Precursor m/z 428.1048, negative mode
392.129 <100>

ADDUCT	[M+Cl]-
CANDIDATE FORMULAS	C18H23N3O5S (-1.1 ppm), C11H20FN9O4S (+2.8 ppm), C19H24NO6P (+3.2 ppm), C12H28ClN3O7S (+4.5 ppm); 66 CHNOPSFCl formulas within 5 ppm
FORMULA	C18H23N3O5S
GROUPS	carboxylic acid, aniline nitrogen, sulfonamide, benzene ring, pyrazole
SMILES	CN(c1cccc(CCC(=O)O)c1)S(=O)(=O)c1cnn(C2CCOCC2)c1
INSTRUMENT	Orbitrap ID-X
COLLISION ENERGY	NCE 15%
